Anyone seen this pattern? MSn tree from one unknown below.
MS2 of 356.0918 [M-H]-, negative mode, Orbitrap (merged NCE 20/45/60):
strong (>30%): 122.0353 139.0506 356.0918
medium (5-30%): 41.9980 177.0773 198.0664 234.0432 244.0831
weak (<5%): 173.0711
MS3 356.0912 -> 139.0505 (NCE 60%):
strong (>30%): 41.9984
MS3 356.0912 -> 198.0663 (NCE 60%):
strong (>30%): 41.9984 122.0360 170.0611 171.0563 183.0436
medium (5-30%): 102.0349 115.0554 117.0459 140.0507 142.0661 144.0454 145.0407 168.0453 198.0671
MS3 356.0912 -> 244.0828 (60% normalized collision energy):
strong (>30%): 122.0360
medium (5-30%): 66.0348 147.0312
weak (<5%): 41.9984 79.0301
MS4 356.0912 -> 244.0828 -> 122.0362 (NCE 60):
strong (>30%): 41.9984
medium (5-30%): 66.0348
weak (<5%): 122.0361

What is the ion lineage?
C17H15ClN5O2- -(C6H7ClN2O)-> C11H8N3O-
C17H15ClN5O2- -(C6H5Cl)-> C11H10N5O2- -(C6H6N2O)-> C5H4N3O-
Neutral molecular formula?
C17H16ClN5O2
Molecular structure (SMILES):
Cc1cc(NC(=O)c2ccccc2Cl)n(-c2nc(=O)c(C)c(C)[nH]2)n1
